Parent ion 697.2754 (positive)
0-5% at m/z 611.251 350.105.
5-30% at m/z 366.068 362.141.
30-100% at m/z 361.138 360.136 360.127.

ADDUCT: [2M+Na]+
NEUTRAL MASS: 337.1426
FORMULA: C19H19N3O3
RDBE: 12
INSTRUMENT: Bruker timsTOF Pro 2
COLLISION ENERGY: 20 eV
CCS: 251.1
